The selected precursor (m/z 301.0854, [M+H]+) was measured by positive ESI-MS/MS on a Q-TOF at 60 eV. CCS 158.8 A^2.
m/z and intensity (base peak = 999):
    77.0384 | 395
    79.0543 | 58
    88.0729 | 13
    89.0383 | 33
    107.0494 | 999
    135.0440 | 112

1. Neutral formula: C12H16N2O5S
2. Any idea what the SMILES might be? O=S(=O)(NCc1ccc(C(=O)O)cc1)N1CCOCC1
